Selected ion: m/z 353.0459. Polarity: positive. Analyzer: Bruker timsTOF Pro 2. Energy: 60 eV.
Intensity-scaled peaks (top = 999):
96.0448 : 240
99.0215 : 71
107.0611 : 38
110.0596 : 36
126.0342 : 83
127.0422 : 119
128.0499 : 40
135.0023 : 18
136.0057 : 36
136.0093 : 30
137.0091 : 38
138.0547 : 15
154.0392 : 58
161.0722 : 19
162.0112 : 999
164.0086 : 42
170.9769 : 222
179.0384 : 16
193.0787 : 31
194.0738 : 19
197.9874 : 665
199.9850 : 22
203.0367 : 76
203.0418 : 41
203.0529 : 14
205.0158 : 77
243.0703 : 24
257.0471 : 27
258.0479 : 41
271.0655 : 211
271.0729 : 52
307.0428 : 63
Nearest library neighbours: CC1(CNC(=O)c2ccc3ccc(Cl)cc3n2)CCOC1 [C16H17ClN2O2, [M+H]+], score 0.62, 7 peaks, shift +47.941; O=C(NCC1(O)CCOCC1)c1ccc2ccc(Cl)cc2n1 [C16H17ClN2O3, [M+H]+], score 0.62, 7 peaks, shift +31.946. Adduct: [M+H]+. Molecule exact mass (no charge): 352.0381. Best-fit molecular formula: C16H14Cl2N2O3. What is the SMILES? c1ccc(Cl)c(C=Cc2nc(C)c(CCC(=O)O)c(=O)[nH]2)c1Cl.
